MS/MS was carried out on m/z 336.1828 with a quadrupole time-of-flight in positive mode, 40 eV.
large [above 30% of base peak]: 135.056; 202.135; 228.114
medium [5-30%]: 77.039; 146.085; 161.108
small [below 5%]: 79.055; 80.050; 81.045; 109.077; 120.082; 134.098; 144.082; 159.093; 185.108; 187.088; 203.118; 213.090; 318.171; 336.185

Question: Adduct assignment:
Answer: [M+H]+
Question: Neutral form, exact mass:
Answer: 335.1746
Question: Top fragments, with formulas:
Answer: 228.114 C13H14N3O+; 202.135 C12H16N3+; 135.056 C7H7N2O+; 109.077 C6H9N2+; 81.045 C4H5N2+; 77.039 C6H5+
Question: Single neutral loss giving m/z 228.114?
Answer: C6H8N2
Question: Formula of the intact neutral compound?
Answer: C19H21N5O
Question: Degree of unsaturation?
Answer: 12
Question: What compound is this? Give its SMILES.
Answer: Cc1cc(C)cc(-n2nc(C)cc2NC(=O)c2cc(C3CC3)[nH]n2)c1
